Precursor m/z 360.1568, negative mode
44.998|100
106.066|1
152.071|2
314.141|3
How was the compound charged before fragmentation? [M+HCOO]-. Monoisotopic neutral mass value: 315.1583. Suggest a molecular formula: C17H21N3O3. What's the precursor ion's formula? C18H22N3O5-. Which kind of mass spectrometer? Orbitrap ID-X. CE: NCE 20%.
